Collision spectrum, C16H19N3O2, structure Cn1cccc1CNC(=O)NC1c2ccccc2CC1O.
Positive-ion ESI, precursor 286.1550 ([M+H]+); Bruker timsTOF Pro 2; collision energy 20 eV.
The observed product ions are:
94.0659 999 C6H8N+
133.0657 686 C9H9O+
150.0921 161 C9H12NO+
154.0984 46 C7H12N3O+
226.1248 22
286.1557 25 C16H20N3O2+
